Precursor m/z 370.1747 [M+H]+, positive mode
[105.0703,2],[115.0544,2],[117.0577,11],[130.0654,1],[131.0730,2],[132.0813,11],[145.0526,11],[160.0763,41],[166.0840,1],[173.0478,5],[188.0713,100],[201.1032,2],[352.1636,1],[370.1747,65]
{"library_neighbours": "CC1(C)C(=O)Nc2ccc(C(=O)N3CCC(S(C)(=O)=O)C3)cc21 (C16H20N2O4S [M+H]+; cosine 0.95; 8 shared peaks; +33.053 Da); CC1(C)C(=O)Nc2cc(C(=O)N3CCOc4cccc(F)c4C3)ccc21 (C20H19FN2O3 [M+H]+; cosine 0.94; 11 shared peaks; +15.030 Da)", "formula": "C18H22F3N3O2", "rdbe": "8", "smiles": "CC1(C)C(=O)Nc2cc(C(=O)NCC3CCN(CC(F)(F)F)C3)ccc21", "instrument": "Bruker timsTOF Pro 2", "collision_energy": "stepped 20/40/60 eV", "ccs": "190.0"}
